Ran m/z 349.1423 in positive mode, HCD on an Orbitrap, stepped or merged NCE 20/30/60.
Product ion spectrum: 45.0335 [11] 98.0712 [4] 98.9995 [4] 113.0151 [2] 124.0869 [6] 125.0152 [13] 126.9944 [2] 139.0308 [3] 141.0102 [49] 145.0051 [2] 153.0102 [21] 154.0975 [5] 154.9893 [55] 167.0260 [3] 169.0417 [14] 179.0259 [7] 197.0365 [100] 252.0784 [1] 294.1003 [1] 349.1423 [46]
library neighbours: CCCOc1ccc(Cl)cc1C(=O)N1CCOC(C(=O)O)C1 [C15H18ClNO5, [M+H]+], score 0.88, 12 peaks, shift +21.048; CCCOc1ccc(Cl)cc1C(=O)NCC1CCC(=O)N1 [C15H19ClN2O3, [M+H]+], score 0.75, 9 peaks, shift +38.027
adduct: [M+H]+
neutral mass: 348.1353
formula: C17H21ClN4O2
fragments: 197.0365 C10H10ClO2+, 154.9893 C7H4ClO2+, 141.0102 C7H6ClO+
diagnostic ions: 125.0152 = chlorobenzyl
groups: amide; benzene ring; aryl chloride
smiles: CCCOc1ccc(Cl)cc1C(=O)N1CC(n2nc(C)nc2C)C1
name: 1-[1-(5-chloro-2-propoxybenzoyl)azetidin-3-yl]-3,5-dimethyl-1H-1,2,4-triazole
